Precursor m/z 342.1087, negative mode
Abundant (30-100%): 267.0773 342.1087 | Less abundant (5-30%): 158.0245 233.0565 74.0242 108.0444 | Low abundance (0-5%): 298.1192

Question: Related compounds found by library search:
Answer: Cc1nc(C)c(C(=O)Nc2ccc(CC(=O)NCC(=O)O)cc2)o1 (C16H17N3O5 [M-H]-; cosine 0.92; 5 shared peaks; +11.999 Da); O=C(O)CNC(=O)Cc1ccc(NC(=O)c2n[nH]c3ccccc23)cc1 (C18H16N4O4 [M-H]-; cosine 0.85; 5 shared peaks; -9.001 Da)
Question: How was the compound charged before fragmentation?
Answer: [M-H]-
Question: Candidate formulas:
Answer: C13H21F3NO4P (-0.2 ppm), C14H21ClF3NO3 (-0.7 ppm), C17H17N3O5 (-2.5 ppm), C8H13F4N9O2 (+9.2 ppm); 70 CHNOPSFCl formulas within 10 ppm
Question: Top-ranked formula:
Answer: C17H17N3O5
Question: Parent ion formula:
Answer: C17H16N3O5-
Question: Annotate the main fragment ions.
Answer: 267.0773 C15H11N2O3-; 233.0565 C11H9N2O4-; 158.0245 C9H4NO2-; 108.0444 C6H6NO-; 74.0242 C2H4NO2-
Question: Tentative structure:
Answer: Cn1c(C(=O)Nc2ccc(CC(=O)NCC(=O)O)cc2)cccc1=O
Question: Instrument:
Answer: Bruker timsTOF Pro 2
Question: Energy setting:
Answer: stepped 20/40/60 eV
Question: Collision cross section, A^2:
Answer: 203.4
